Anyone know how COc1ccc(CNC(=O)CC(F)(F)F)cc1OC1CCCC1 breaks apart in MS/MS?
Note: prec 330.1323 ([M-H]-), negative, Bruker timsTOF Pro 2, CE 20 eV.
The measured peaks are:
150.056 5 C8H8NO2-
178.051 76 C9H8NO3-
218.119 100
246.114 87 C14H16NO3-
330.134 34 C16H19F3NO3-
CCS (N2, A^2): 177.6
